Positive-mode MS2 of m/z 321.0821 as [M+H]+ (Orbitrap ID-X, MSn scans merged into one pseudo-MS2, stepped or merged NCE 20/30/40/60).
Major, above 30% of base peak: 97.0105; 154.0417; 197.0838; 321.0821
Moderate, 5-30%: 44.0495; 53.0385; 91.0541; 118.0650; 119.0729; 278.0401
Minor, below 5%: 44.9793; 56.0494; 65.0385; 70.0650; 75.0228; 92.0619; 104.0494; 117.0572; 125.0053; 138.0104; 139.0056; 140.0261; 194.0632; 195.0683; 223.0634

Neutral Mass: 320.0750
Precursor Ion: C16H18ClN2OS+
Fragments: 197.0838 C10H14ClN2+; 154.0417 C8H9ClN+; 119.0729 C8H9N+; 118.0650 C8H8N+; 97.0105 C5H5S+
Formula: C16H17ClN2OS
Rdbe: 9
Groups: amide, aniline nitrogen, benzene ring, piperazine, thiophene, aryl chloride
Smiles: N1(C(=O)Cc2cccs2)CCN(c2cccc(Cl)c2)CC1
